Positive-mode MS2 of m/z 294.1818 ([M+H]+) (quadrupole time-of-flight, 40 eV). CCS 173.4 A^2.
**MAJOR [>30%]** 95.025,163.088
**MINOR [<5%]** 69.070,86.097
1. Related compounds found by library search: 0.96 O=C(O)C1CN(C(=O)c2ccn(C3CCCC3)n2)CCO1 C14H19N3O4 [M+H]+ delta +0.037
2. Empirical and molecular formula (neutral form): C15H23N3O3
3. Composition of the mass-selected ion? C15H24N3O3+
4. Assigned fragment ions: 163.088 C9H11N2O+; 95.025 C4H3N2O+
5. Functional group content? carboxylic acid, amide, pyrazole
6. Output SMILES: CC(C)CC(NC(=O)c1ccn(C2CCCC2)n1)C(=O)O
